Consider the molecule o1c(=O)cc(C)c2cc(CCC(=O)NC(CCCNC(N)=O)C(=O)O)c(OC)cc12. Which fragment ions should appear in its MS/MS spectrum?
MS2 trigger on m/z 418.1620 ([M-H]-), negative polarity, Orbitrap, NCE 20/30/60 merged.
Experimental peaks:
+++ (over 30%):
131.0817 157.0520 340.1648 375.1543
++ (5 to 30%):
44.9976 186.0784 201.1020
